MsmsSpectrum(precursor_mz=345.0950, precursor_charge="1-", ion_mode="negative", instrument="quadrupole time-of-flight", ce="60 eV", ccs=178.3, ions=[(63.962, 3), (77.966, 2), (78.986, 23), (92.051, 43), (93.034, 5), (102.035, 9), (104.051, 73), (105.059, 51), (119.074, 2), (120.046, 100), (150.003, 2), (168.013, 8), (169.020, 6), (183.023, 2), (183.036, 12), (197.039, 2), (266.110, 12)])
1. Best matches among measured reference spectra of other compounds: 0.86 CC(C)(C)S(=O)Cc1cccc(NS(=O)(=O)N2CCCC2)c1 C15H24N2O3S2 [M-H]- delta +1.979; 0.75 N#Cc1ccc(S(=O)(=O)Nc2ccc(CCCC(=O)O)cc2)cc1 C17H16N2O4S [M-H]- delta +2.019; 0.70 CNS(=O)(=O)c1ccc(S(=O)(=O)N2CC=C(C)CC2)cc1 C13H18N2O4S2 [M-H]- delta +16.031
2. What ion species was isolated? [M-H]-
3. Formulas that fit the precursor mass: C14H22N2O4S2 (+0.5 ppm), C10H10F4N10 (-0.9 ppm), C14H26Cl2FO2P (-2.5 ppm), C11H21ClF2N4O2S (-5.5 ppm); 92 CHNOPSFCl formulas within 10 ppm
4. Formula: C14H22N2O4S2
5. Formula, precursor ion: C14H21N2O4S2-
6. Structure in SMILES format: CS(=O)(=O)Cc1cccc(NS(=O)(=O)N2CCCCCC2)c1
